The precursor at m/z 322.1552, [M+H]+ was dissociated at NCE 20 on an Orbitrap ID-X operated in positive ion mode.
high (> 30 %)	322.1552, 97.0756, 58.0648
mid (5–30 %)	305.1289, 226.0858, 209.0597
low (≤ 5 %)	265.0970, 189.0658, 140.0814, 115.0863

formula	C19H19N3O2
groups	secondary amine; benzene ring; furan
smiles	c1cc2ccccc2c2oc(-c3nc(CC(C)NC)no3)c(C)c12
